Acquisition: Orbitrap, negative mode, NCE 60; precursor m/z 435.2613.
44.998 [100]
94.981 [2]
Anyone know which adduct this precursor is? [M+HCOO]-. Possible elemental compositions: C21H34N4O3 (0.0 ppm), C11H32F2N10O3 (+1.0 ppm), C15H35N8O2P (+2.7 ppm), C18H35FN4O4 (-2.9 ppm), C21H37ClF2N2 (+4.5 ppm); 14 CHNOPSFCl formulas within 5 ppm. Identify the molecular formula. C21H34N4O3. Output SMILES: C(CNC(=O)NC1CCN(c2ccccc2OC)CC1)N1CCOC(C)(C)C1.
